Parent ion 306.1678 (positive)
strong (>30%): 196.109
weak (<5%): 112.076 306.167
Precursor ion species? [M+H]+. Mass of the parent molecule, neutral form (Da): 305.1600. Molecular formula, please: C13H19N7O2. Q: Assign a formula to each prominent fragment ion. 196.109 C9H14N3O2+. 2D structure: Cc1noc(C2CN(Cc3nnnn3C3CC3)CC(C)O2)n1. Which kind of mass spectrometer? Bruker timsTOF Pro 2. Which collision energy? 20 eV. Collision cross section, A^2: 166.2.
